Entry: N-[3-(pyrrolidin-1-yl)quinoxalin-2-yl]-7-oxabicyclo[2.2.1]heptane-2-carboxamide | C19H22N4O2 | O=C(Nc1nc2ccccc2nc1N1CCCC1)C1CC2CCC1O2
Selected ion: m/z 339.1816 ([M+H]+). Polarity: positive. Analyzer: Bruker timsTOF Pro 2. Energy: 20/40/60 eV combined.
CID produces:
over 30%: [215.1299 [C12H15N4+] 339.1822 [C19H23N4O2+]]
5 to 30%: [79.0546 [C6H7+] 146.0720 [C8H8N3+]]
up to 5%: [77.0391 [C6H5+] 81.0339 [C5H5O+] 97.0652 [C6H9O+] 119.0611 129.0455 [C8H5N2+] 198.1039 [C12H12N3+] 270.1242 [C15H16N3O2+]]
